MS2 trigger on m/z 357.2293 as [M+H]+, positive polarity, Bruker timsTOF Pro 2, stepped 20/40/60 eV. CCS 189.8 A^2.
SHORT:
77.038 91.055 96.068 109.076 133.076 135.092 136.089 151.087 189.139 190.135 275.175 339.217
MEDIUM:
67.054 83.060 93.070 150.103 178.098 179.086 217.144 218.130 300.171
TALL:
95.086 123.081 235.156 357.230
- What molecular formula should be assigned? C20H28N4O2
- Present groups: amide; lactam; imidazole
- Connectivity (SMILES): n1ccn(C)c1C1C(NC(=O)C(C)=C2CCCC2)CCC(=O)N1C1CC1
